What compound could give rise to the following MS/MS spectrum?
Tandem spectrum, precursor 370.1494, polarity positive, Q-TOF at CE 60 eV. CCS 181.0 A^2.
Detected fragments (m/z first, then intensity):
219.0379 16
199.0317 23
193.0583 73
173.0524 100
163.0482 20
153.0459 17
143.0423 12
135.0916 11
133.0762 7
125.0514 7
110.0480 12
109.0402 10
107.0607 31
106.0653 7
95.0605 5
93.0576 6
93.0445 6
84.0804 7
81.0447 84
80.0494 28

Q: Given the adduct [M+H]+, what is the neutral mass? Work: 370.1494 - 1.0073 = 369.1421 Da.
At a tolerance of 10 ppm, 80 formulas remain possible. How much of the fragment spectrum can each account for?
C12H20N9O3P -1.5 ppm, 100%
C16H18F3N5O2 +2.3 ppm, 100%
C11H19ClF3N9 +4.7 ppm, 100%
Fragment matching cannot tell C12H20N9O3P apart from C16H18F3N5O2; the correct formula is C16H18F3N5O2 (+2.3 ppm, RDBE 9).
Reading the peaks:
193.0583 C7H8F3N2O+, loss of C9H11N3O
173.0524 C7H7F2N2O+, loss of C9H12FN3O
107.0607 C6H7N2+, loss of C10H12F3N3O2
81.0447 C4H5N2+, loss of C12H14F3N3O2
80.0494 C5H6N+, loss of C11H13F3N4O2
Assign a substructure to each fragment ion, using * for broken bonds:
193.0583 *Nc1cccn(CC(F)(F)F)c1=O
107.0607 *CCC(*)c1cn[nH]c1
81.0447 *C(*)c1cn[nH]c1
80.0494 *C1CCCCN1*
We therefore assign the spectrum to O=C(Nc1cccn(CC(F)(F)F)c1=O)N1CCCCC1c1cn[nH]c1, a compound of formula C16H18F3N5O2.
Stereo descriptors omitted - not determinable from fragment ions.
